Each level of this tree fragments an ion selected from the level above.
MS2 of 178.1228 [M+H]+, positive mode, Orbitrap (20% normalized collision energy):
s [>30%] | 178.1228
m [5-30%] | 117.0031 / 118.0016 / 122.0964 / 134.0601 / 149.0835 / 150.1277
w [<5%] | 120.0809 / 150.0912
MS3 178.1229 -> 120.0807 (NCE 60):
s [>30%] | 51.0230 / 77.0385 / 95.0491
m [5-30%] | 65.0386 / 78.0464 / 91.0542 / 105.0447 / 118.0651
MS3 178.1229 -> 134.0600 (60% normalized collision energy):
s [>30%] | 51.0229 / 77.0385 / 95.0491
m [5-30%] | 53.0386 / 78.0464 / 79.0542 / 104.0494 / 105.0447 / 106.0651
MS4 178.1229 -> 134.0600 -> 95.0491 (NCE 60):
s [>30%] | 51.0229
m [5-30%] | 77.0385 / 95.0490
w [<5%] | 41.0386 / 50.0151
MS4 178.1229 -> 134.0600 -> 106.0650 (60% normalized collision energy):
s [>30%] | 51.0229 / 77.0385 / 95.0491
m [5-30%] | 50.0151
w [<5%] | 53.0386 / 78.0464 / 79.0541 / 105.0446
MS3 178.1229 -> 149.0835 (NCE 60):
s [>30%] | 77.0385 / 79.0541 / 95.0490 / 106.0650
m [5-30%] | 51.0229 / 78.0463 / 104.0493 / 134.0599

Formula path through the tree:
C11H16NO+ -(C3H6O)-> C8H10N+
C11H16NO+ -(C3H8)-> C8H8NO+ -(C2HN)-> C6H7O+
C11H16NO+ -(C3H8)-> C8H8NO+ -(CO)-> C7H8N+
C11H16NO+ -(C2H5)-> C9H11NO+
Formula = C11H15NO
Class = Benzoyl derivatives
Name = 4-(Diethylamino)benzaldehyde
Smiles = CCN(CC)c1ccc(C=O)cc1
